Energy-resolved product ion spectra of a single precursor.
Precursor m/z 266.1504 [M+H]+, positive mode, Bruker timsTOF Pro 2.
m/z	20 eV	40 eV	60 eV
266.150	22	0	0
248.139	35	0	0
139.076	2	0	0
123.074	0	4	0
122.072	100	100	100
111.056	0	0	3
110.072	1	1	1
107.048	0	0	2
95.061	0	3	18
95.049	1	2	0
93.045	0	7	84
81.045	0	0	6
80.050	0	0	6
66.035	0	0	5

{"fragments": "248.139 C13H18N3O2+; 122.072 C6H8N3+; 95.061 C5H7N2+; 93.045 C5H5N2+", "formula": "C13H19N3O3", "smiles": "Cc1cnc(NCC(C(=O)O)C2CCOCC2)nc1", "name": "3-[(5-methylpyrimidin-2-yl)amino]-2-(oxan-4-yl)propanoic acid"}
